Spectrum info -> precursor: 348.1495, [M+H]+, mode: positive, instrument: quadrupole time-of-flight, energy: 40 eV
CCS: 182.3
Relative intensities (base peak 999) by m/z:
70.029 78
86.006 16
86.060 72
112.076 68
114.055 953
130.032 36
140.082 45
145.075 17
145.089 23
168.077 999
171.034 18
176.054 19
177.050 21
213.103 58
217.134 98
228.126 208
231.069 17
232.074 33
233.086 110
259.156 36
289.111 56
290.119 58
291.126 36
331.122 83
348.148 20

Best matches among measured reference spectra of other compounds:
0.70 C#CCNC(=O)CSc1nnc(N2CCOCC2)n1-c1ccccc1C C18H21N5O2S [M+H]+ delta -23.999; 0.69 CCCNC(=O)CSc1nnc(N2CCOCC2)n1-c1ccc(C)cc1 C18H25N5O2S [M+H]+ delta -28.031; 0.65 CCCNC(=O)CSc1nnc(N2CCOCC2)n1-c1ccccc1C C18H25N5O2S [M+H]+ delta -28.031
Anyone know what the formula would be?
C16H21N5O2S
Assign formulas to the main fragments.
331.122 C16H19N4O2S+, 289.111 C14H17N4OS+, 233.086 C11H13N4S+, 86.060 C4H8NO+, 70.029 C3H4NO+
Neutral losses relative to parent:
H3N (ammonia) to 331.122
What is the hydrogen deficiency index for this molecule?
9
Which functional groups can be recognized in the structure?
amide; thioether; benzene ring; morpholine
Candidate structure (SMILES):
CCc1cccc(-n2c(SCC(N)=O)nnc2N2CCOCC2)c1
